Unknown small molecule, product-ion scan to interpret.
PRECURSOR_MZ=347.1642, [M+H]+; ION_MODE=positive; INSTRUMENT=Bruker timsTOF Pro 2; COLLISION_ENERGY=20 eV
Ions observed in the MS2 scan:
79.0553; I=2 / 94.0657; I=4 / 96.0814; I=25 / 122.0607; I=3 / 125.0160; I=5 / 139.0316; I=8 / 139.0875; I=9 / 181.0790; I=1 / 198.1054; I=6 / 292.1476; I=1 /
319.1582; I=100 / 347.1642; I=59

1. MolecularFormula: C18H23ClN4O
2. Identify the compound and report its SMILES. CC(C)(CNC(=O)C1CCc2[nH]nnc2C1)Cc1cccc(Cl)c1
3. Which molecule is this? N-[3-(3-chlorophenyl)-2,2-dimethylpropyl]-4,5,6,7-tetrahydro-1H-1,2,3-benzotriazole-5-carboxamide
